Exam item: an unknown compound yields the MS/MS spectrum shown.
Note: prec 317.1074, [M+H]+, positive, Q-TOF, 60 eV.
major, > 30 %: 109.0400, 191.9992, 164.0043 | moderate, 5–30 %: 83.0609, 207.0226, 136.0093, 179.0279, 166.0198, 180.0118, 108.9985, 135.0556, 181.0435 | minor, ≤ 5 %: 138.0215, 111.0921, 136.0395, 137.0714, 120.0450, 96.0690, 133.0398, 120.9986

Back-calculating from [M+H]+, 317.1074 - 1.0073 yields a neutral mass of 316.1001 Da.
We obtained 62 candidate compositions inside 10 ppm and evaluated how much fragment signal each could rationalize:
C12H17FN4O3S -1.3 ppm, 98%
C15H16N4O2S +2.3 ppm, 99%
C13H21N2O3PS -2.9 ppm, 98%
Equal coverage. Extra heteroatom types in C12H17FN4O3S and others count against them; C15H16N4O2S stands (+2.3 ppm, RDBE 10).
So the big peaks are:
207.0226 C9H7N2O2S+, loss of C6H10N2
191.9992 C8H4N2O2S+, loss of C7H13N2
179.0279 C8H7N2OS+, loss of C7H10N2O
166.0198 C7H6N2OS+, loss of C8H11N2O
164.0043 C7H4N2OS+, loss of C8H13N2O
136.0093 C6H4N2S+, loss of C9H13N2O2
135.0556 C7H7N2O+, loss of C8H10N2OS
109.0400 C5H5N2O+, loss of C10H12N2OS
83.0609 C4H7N2+, loss of C11H10N2O2S
The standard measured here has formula C15H16N4O2S and structure c1(C(=O)Nc2nc3ccc(OC)cc3s2)cc(C)nn1CC.
